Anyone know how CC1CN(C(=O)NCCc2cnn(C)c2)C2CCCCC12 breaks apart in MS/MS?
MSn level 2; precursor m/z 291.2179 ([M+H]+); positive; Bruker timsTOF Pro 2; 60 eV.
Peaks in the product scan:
[77.0395[15%] 79.0546[60%] 81.0703[100%] 82.0656[10%] 109.0656[9%] 109.0768[65%] 109.1018[12%] 110.0968[10%]]
